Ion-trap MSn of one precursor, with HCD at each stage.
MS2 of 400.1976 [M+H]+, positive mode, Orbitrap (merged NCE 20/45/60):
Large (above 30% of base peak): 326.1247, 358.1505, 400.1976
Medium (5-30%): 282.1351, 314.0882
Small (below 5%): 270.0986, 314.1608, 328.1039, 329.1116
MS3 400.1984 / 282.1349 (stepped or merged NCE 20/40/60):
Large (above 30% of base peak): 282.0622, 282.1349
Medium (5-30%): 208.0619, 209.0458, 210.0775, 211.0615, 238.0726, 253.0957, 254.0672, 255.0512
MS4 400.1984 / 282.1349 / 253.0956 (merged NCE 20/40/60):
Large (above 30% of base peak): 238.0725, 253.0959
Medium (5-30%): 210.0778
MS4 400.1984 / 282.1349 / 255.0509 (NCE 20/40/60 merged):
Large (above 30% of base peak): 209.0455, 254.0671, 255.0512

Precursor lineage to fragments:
C20H26N5O4+, minus C5H10O3 gives C15H16N5O+, minus C2H5 gives C13H11N5O+
{"formula": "C20H25N5O4", "smiles": "CCC1C(=O)N(C)c2cnc(Nc3ccc(C(=O)O)cc3OC)nc2N1C(C)C"}
